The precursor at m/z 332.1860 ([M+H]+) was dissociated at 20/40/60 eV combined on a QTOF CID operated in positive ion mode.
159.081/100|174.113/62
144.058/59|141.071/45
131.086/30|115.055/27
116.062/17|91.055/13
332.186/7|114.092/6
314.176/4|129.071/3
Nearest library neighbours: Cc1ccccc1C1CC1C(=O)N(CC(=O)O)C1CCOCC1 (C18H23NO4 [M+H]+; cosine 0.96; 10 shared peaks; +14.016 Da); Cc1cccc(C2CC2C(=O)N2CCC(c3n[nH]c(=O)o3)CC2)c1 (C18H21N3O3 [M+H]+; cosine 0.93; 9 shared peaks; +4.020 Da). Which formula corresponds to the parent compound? C19H25NO4. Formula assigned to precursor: C19H26NO4+. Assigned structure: Cc1ccccc1C1CC1C(=O)N(CCC(=O)O)C1CCOCC1. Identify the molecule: 3-{1-[2-(2-methylphenyl)cyclopropyl]-N-(oxan-4-yl)formamido}propanoic acid.
